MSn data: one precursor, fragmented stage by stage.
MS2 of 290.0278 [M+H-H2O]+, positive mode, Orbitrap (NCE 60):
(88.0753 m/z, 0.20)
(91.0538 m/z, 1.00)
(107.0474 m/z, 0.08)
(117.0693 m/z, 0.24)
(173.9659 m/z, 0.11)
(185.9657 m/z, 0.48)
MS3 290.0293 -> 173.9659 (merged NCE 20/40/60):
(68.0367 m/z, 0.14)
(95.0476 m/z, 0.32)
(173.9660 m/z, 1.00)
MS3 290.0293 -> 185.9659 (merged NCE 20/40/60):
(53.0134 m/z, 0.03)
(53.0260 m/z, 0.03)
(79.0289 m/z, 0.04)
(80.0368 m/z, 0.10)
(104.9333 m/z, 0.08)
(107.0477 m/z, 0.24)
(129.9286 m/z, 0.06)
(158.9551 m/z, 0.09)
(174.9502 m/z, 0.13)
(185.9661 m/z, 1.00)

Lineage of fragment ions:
C13H13BrN3+ -(C9H8)-> C4H5BrN3+
C13H13BrN3+ -(C8H8)-> C5H5BrN3+
Which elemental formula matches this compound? C13H14BrN3O
Which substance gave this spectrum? 1-[(5-Bromopyrimidin-2-yl)amino]-3-phenylpropan-2-ol
Write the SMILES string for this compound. OC(CNc1ncc(Br)cn1)Cc1ccccc1
